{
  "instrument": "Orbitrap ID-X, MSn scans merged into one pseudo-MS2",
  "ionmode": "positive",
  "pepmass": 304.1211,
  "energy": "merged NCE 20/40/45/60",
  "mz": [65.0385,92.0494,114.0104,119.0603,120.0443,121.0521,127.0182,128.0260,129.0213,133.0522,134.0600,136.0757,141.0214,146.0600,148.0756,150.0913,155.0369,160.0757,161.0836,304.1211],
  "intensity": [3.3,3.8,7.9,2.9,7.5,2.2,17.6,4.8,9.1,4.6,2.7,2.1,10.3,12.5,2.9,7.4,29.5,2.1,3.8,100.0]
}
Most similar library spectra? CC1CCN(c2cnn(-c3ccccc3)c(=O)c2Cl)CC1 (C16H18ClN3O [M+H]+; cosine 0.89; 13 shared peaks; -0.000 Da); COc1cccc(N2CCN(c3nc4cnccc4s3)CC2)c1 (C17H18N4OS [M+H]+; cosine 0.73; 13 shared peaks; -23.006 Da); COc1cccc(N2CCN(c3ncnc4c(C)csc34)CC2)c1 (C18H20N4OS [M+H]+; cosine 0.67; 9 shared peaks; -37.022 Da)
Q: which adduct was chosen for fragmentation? [M+H]+
Determine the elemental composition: C16H18ClN3O
Which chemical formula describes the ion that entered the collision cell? C16H19ClN3O+
What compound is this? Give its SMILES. COc1ccccc1N1CCN(c2ccncc2Cl)CC1
